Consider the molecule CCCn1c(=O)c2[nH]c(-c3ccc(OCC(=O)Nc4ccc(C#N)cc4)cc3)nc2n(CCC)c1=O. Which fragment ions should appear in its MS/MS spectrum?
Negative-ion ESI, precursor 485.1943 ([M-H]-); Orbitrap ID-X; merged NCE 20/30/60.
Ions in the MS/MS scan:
117.0455 7 C7H5N2-
118.0297 3 C7H4NO-
198.0305 4
255.0878 6 C13H11N4O2-
256.1082 8
280.0951 2 C15H12N4O2-
283.0824 81 C14H11N4O3-
284.0904 13
326.1370 100
327.1446 4 C17H19N4O3-
339.1444 4 C18H19N4O3-
351.1558 4
367.1397 50 C19H19N4O4-
485.1923 92 C26H25N6O4-
